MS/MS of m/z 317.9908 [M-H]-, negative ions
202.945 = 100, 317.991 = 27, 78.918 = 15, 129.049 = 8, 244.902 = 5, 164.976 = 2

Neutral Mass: 318.9990
Formula: C10H14BrN3O2S
Fragments: 244.902 C6H2BrN2O2S-, 202.945 C5H4BrN2O2-, 129.049 C5H9N2S-, 78.918 Br-
Smiles: CC(C)CNC(=S)NNC(=O)c1ccc(Br)o1
Instrument: Orbitrap ID-X
Collision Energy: 20% (normalized)
